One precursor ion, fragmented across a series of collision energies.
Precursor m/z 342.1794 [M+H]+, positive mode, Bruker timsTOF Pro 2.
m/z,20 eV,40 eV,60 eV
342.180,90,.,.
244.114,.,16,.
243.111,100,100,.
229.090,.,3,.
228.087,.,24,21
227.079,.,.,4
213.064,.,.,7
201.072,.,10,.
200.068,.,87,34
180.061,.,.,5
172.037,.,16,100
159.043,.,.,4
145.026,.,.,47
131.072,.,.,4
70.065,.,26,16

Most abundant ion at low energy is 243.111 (C12H14F3N2+); at high energy it is 172.037 (C8H5F3N+).
Formula: C17H22F3N3O
Smiles: O=C(CCN1CCN(c2cccc(C(F)(F)F)c2)CC1)NC1CC1
